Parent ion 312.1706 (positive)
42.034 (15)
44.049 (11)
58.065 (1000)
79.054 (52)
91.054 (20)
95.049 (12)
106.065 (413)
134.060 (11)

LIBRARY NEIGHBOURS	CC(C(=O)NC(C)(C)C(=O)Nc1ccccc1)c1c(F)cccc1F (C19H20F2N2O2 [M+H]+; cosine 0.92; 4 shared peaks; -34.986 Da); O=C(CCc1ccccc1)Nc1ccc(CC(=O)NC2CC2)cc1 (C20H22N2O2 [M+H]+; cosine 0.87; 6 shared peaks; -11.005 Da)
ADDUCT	[M]+
FORMULA	C18H22N3O2+
PRECURSOR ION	C18H22N3O2+
CLASS	Amino acids, peptides, and analogues
SMILES	C[N+](C)(CC(=O)Nc1ccccc1)CC(=O)Nc1ccccc1
NAME	Carcainium
INSTRUMENT	Orbitrap ID-X
COLLISION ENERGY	NCE 60%
